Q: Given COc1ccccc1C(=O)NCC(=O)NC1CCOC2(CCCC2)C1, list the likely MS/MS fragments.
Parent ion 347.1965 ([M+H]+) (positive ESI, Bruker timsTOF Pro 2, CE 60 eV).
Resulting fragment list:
77.0392=36 [C6H5+]
79.0550=5 [C6H7+]
92.0263=12 [C6H4O+]
105.0342=2 [C7H5O+]
120.0210=4 [C7H4O2+]
135.0445=100 [C8H7O2+]
Ion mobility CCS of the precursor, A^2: 192.4
